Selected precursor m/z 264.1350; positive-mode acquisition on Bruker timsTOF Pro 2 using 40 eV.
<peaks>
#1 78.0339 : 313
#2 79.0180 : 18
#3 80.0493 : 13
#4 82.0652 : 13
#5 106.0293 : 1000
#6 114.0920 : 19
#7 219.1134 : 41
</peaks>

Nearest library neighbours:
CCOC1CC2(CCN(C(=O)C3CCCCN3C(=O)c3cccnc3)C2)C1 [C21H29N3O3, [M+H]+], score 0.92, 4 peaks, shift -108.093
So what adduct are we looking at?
[M+H]+
Enter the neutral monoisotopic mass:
263.1270
Which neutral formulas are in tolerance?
C10H18FN3O4 (-1.6 ppm), C13H17N3O3 (+2.8 ppm), C11H19F2N3S (+3.6 ppm), C12H22ClNO3 (-4.2 ppm), C8H17F4N3O2 (+7.7 ppm); 11 CHNOPSFCl formulas within 10 ppm
What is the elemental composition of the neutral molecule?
C13H17N3O3
Top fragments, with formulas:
219.1134 C12H15N2O2+; 106.0293 C6H4NO+; 78.0339 C5H4N+
Neutral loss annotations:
CH3NO (formamide (or NH3 + CO)) to 219.1134
Degrees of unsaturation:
7
In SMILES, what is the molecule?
COCC1(C(N)=O)CCCN1Cc1ccc(C#N)o1
